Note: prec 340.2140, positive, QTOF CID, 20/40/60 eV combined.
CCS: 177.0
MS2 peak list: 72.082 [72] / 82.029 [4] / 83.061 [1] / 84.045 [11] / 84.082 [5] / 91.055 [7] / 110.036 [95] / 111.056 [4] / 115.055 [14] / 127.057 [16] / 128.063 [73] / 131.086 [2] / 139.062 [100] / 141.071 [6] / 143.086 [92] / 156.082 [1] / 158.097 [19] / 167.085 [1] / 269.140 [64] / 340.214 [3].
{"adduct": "[M+H]+", "fragments": "143.086 C11H11+; 139.062 C5H7N4O+; 110.036 C4H4N3O+", "formula": "C19H25N5O", "smiles": "Cn1cc(C(=O)N2CCC(c3ccccc3)(N3CCCC3)CC2)nn1"}
